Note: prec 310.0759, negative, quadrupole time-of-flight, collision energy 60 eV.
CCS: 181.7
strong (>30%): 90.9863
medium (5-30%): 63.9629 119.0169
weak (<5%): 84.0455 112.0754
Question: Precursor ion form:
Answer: [M-H]-
Question: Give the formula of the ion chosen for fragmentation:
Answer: C14H16NO5S-
Question: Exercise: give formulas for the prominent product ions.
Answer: 119.0169 C4H7O2S-; 90.9863 C2H3O2S-; 63.9629 O2S-
Question: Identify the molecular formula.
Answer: C14H17NO5S
Question: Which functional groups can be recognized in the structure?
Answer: carboxylic acid; amide; benzene ring
Question: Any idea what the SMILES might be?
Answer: C1CCC(C(=O)N(C)Cc2ccc(C(=O)O)cc2)S1(=O)=O
